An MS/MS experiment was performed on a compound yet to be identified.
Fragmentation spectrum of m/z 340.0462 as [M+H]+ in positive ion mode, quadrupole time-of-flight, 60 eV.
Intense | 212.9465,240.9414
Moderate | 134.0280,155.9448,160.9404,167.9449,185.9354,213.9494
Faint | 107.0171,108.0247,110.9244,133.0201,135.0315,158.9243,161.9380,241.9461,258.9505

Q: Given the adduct [M+H]+, what is the neutral mass? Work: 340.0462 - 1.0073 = 339.0389 Da.
Allowing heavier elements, C14H15BrFN3O fits at +2.0 ppm (RDBE 8).
Observed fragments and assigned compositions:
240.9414 C8H3BrFN2O+, loss of C6H13N
212.9465 C7H3BrFN2+, loss of C7H13NO
134.0280 C7H3FN2+, loss of C7H13BrNO
The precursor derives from 1-{6-bromo-3-fluoroimidazo[1,2-a]pyridine-2-carbonyl}-3,3-dimethylpyrrolidine (C14H15BrFN3O), SMILES C1N(C(=O)c2nc3ccc(Br)cn3c2F)CCC1(C)C.
